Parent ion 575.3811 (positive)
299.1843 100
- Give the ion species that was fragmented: [2M+Na]+
- Neutral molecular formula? C15H24N4O
- What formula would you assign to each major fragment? 299.1843 C15H24N4NaO+
- MS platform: Bruker timsTOF Pro 2
- Collision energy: 20/40/60 eV combined
- CCS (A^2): 268.1
